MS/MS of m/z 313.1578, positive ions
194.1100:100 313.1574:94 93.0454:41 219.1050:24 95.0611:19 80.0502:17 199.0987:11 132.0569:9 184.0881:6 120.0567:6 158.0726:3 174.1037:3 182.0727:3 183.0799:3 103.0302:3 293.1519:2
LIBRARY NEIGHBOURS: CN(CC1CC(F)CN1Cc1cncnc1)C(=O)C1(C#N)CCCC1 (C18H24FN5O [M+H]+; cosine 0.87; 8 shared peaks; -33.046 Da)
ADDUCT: [M+H]+
CANDIDATE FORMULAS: C13H26FO5P (+1.1 ppm), C10H25ClN6OS (+2.0 ppm), C16H17FN6 (+2.1 ppm), C11H23F2N4O2P (-6.9 ppm), C13H23F3N2OS (+7.1 ppm); 36 CHNOPSFCl formulas within 10 ppm
FORMULA: C16H17FN6
SMILES: N#Cc1cccnc1NCC1CC(F)CN1Cc1cncnc1
INSTRUMENT: Bruker timsTOF Pro 2
COLLISION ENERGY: 20/40/60 eV combined
CCS: 170.3
